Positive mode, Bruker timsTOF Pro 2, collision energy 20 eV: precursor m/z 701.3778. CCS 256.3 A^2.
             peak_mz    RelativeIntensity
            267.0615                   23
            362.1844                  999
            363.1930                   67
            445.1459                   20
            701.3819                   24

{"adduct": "[2M+Na]+", "formula": "C20H25N3O2"}
